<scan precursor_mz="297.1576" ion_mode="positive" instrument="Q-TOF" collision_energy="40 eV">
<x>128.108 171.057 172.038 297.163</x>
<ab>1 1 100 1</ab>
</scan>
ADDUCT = [M+Na]+
NEUTRAL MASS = 274.1681
CANDIDATE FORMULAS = C16H22N2O2 (+0.9 ppm), C11H23ClN6 (+4.0 ppm), C11H22F4N2O (+5.7 ppm), C14H21F3N2 (+9.8 ppm); 9 CHNOPSFCl formulas within 10 ppm
FORMULA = C16H22N2O2
PRECURSOR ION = C16H22N2NaO2+
SMILES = Cc1cc(C)c(C(=O)N2CC3CCCCC3C2)c(=O)[nH]1
NAME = 4,6-dimethyl-3-(octahydro-1H-isoindole-2-carbonyl)-1,2-dihydropyridin-2-one
